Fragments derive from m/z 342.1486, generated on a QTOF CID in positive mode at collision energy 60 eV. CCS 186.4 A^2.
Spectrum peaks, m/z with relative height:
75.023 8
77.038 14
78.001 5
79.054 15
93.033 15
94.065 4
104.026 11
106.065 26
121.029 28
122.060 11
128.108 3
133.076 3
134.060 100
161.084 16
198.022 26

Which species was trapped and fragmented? [M+H]+
Neutral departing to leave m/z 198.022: C7H16N2O
Key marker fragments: 77.038 = phenyl
Give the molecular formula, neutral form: C15H23N3O4S
How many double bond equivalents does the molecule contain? 6
Structure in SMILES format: CNS(=O)(=O)c1ccc(C(=O)NC(C)CN2CCOCC2)cc1
